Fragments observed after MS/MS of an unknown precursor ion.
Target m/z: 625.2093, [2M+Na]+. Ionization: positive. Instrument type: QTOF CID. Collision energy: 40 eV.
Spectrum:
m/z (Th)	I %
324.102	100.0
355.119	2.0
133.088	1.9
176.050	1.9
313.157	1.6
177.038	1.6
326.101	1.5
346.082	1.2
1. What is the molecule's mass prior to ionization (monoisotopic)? 301.1114
2. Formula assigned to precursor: C34H32F2N2NaO6+
3. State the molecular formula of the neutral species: C17H16FNO3
4. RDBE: 10
5. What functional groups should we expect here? carboxylic acid, amide, benzene ring, aryl fluoride
6. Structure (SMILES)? OC(=O)C(CNC(=O)Cc1ccccc1F)c1ccccc1
7. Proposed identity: 3-[2-(2-fluorophenyl)acetamido]-2-phenylpropanoic acid
